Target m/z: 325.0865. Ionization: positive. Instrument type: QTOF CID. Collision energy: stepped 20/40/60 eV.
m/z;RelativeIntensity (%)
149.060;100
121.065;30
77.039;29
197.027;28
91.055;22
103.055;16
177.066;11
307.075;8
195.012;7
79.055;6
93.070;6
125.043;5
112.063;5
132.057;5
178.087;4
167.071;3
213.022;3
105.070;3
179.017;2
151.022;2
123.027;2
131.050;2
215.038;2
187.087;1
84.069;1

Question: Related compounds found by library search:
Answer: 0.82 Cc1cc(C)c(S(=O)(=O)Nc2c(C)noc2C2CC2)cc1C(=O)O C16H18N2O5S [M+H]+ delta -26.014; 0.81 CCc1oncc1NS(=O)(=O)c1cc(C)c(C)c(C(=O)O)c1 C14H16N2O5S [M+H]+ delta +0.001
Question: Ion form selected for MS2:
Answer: [M+H]+
Question: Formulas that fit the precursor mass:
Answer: C9H19F2O8P (+2.0 ppm), C14H16N2O5S (+3.8 ppm), C9H14ClF5N4O (+4.9 ppm), C9H14F2N6O3S (-7.4 ppm), C17H10F2N4O (-9.4 ppm); 86 CHNOPSFCl formulas within 10 ppm
Question: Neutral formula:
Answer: C14H16N2O5S
Question: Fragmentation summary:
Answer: 149.060 C9H9O2+; 121.065 C8H9O+; 77.039 C6H5+
Question: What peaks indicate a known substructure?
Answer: 77.039 = phenyl
Question: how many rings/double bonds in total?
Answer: 8
Question: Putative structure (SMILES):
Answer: n1cc(NS(=O)(=O)c2cc(C(=O)O)cc(C)c2C)c(CC)o1
